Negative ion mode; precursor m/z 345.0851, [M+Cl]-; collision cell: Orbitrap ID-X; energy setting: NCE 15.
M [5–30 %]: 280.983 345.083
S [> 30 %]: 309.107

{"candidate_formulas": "C15H16F6 (+0.3 ppm), C8H19FN8S2 (-0.4 ppm), C13H13F3N6 (+1.0 ppm), C15H19FN2O2S (+1.8 ppm), C14H18N2O6 (-2.5 ppm); 20 CHNOPSFCl formulas within 5 ppm", "formula": "C13H13F3N6", "fragments": "309.107 C13H12F3N6-", "smiles": "n1cc(CCNc2nccn3nc(C(F)(F)F)cc23)cn1C"}
